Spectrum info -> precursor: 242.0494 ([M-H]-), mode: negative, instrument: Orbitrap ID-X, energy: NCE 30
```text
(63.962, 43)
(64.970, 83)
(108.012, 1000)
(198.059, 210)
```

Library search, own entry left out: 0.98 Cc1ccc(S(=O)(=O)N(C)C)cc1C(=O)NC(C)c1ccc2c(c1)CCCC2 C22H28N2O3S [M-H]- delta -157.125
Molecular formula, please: C10H13NO4S
Formula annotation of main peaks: 198.059 C9H12NO2S-, 108.012 C2H6NO2S-, 64.970 HO2S-
Candidate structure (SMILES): Cc1ccc(S(=O)(=O)N(C)C)cc1C(=O)O
